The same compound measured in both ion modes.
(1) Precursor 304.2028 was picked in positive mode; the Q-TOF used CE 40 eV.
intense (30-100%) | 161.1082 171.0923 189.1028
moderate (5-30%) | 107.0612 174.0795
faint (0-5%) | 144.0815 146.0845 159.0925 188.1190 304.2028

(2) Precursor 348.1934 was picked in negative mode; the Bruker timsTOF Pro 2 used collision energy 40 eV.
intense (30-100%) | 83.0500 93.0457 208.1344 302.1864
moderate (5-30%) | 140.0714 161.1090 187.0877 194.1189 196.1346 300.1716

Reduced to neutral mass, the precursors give 303.1955 from 304.2028 as [M+H]+, 303.1952 from 348.1934 as [M+HCOO]-.
Q: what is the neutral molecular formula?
C17H25N3O2
Which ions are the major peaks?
from the [M+HCOO]- precursor, 302.1864 C17H24N3O2-, 208.1344 C12H18NO2-, 196.1346 C11H18NO2-, 93.0457 C5H5N2-, 83.0500 C5H7O-
Proposed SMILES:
CC1CN(c2ccccn2)CC1C(=O)NCC1(CO)CCC1
